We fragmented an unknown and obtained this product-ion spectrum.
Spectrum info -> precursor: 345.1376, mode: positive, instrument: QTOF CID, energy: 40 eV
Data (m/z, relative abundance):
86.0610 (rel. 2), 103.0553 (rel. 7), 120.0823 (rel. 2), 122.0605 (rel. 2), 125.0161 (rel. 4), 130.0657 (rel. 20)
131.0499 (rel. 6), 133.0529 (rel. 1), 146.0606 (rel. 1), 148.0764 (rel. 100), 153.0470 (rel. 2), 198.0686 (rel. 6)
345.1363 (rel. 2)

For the [M+H]+ case the neutral comes to 345.1376 - 1.0073 = 344.1303 Da.
formula_candidates=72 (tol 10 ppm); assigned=C19H21ClN2O2; error=+3.4 ppm; rdbe=10
Fragment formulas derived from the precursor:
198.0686 C10H13ClNO+, loss of C9H9NO
148.0764 C9H10NO+, loss of C10H12ClNO
131.0499 C9H7O+, loss of C10H15ClN2O
130.0657 C9H8N+, loss of C10H14ClNO2
103.0553 C8H7+, loss of C11H15ClN2O2
Suggested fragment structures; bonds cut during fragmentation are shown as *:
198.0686 *NC(=O)C(C)(C)c1ccccc1Cl
148.0764 *C1CCCc2[nH]c(=O)ccc21
Structure: CC(C)(C(=O)NC1CCCc2[nH]c(=O)ccc21)c1ccccc1Cl (C19H21ClN2O2).
